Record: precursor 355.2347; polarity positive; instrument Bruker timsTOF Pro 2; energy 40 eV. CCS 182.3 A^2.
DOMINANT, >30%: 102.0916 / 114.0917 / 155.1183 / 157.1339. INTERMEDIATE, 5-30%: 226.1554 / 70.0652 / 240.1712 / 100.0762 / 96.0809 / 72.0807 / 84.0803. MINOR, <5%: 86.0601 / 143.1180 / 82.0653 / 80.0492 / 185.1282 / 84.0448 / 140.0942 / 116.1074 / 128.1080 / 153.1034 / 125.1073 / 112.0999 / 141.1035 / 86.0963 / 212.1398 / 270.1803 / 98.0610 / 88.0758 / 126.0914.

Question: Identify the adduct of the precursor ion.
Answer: [M+H]+
Question: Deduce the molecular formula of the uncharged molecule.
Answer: C17H30N4O4
Question: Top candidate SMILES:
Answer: COCCN1CCCN(CC(=O)N2CCCC(NC(C)=O)C2)CC1=O
